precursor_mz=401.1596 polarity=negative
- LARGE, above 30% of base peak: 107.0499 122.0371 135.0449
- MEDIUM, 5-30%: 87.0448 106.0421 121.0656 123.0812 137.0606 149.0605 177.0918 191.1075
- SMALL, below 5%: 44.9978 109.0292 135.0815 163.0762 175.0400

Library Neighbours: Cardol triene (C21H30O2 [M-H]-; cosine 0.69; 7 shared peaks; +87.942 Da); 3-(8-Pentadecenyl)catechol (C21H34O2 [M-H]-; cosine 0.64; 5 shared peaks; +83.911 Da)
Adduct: [M-H]-
Formula: C22H26O7
Fragments: 135.0449 C8H7O2-; 122.0371 C7H6O2-; 107.0499 C7H7O-
Groups: ester, ketone, phenol, alcohol, methoxy, benzene ring
Smiles: CCCC1=CC2=C(CO1)C(=O)C(C)(OC(=O)c1c(C)cc(OC)cc1O)C(O)C2
Instrument: Orbitrap ID-X
Collision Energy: 60% (normalized)
